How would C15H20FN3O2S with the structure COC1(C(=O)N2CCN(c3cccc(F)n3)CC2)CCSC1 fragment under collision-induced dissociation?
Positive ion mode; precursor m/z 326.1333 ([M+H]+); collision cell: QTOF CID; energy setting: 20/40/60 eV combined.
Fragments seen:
85.0118   54
87.0273   3
96.0254   13
113.0066   31
117.0378   100
123.0364   2
137.0514   4
139.0675   27
165.0833   19
166.0786   24
180.0935   6
182.1095   36
208.0884   71
266.1129   5
294.1080   17
326.1342   29
